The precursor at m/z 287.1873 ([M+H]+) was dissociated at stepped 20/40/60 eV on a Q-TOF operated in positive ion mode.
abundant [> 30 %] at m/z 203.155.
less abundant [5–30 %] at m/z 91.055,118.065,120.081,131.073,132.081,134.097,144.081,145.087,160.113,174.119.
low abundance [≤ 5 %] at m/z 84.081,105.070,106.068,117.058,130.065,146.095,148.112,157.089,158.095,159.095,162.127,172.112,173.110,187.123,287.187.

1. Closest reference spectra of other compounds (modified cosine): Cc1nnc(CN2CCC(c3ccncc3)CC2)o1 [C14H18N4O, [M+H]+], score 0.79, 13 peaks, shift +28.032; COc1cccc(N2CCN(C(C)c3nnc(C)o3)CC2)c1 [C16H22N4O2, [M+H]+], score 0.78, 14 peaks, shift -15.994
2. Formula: C16H22N4O
3. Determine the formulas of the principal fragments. 203.155 C13H19N2+, 160.113 C11H14N+, 134.097 C9H12N+, 132.081 C9H10N+, 118.065 C8H8N+
4. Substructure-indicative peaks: 91.055 = benzyl/tropylium
5. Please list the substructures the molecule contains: tertiary amine, aniline nitrogen, benzene ring
6. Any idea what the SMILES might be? CCC1CN(C)c2ccccc2CN1Cc1nnc(C)o1
